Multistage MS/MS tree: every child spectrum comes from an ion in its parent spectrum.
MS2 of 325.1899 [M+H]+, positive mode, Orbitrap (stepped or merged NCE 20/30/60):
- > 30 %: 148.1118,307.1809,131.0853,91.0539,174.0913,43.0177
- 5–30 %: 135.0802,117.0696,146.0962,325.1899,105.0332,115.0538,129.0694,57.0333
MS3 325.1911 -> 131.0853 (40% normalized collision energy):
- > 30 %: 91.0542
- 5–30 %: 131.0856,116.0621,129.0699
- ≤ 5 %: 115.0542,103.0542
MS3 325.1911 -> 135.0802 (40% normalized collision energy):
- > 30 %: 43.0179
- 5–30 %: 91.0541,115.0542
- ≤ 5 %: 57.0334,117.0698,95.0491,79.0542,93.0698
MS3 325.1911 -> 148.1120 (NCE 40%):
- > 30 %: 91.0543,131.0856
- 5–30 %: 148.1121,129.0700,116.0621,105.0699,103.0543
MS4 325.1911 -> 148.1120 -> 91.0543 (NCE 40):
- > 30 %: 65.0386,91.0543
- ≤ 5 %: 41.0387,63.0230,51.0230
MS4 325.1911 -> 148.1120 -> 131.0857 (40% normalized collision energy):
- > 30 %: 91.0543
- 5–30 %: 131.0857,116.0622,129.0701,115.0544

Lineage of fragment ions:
C20H25N2O2+ -(C10H14N2O2)-> C10H11+
C20H25N2O2+ -(C11H14N2O)-> C9H11O+
C20H25N2O2+ -(C10H11NO2)-> C10H14N+ -(C3H7N)-> C7H7+
C20H25N2O2+ -(C10H11NO2)-> C10H14N+ -(H3N)-> C10H11+
Which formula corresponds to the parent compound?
C20H24N2O2
Canonical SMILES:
CC(O)c1ccc(CNC(=O)N2CCC(c3ccccc3)C2)cc1
